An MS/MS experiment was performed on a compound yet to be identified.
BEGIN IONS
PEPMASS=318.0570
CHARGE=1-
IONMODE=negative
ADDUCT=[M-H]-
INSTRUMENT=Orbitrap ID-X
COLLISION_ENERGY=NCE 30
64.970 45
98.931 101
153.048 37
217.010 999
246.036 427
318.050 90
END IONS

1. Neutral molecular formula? C13H18ClNO4S
2. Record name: 2-[N-methyl-2-chloro-5-(propan-2-yl)benzenesulfonamido]propanoic acid
3. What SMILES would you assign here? CC(C)c1ccc(Cl)c(S(=O)(=O)N(C)C(C)C(=O)O)c1
